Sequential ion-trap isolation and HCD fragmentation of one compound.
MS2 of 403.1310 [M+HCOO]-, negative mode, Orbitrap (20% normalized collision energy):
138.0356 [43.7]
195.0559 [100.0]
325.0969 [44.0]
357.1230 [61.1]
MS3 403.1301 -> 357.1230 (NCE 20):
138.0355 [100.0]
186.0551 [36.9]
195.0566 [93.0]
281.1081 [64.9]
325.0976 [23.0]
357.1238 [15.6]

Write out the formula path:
C20H20FN2O6- -(CH2O2)-> C19H18FN2O4-
Q: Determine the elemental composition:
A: C19H19FN2O4
Q: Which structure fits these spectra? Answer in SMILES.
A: COC(=O)C(Cc1ccccc1)NC(=O)CNC(=O)c1ccc(F)cc1
